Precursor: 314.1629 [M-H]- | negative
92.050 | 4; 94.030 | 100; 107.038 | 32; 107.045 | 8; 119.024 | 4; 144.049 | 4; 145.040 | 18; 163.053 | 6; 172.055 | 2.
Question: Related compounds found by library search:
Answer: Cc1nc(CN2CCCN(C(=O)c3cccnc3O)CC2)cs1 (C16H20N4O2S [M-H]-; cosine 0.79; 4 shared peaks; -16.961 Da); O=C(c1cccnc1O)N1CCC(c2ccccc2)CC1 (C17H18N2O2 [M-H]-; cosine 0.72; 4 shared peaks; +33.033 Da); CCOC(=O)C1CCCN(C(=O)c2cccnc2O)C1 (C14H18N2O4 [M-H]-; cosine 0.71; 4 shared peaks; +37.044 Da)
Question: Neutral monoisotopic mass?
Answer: 315.1695
Question: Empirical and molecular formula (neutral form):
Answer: C16H21N5O2
Question: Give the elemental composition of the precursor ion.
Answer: C16H20N5O2-
Question: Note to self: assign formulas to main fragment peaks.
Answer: 163.053 C8H7N2O2-, 145.040 C8H5N2O-, 119.024 C6H3N2O-, 94.030 C5H4NO-, 92.050 C6H6N-
Question: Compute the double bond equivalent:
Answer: 9
Question: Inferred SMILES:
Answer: Cn1ccnc1CN1CCCN(C(=O)c2cccnc2O)CC1
Question: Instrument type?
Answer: Bruker timsTOF Pro 2
Question: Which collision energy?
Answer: 60 eV
Question: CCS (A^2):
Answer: 173.8
